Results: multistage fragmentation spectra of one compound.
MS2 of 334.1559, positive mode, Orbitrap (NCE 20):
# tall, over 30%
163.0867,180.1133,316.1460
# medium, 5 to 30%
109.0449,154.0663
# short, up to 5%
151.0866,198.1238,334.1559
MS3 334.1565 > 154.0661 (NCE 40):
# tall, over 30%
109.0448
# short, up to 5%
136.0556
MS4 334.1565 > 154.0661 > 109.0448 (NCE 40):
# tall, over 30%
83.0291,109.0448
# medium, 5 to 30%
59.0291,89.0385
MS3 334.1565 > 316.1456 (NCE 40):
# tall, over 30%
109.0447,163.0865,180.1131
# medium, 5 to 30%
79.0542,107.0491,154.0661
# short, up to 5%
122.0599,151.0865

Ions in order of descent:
C17H21FN3O3+ -(C9H12N2O2)-> C8H9FNO+ -(CH3NO)-> C7H6F+
C17H21FN3O3+ -(H2O)-> C17H19FN3O2+
ADDUCT	[M+H]+
FORMULA	C17H20FN3O3
SMILES	C1(c2nc(C)no2)CC(O)C(CNC(=O)Cc2ccc(F)cc2)C1
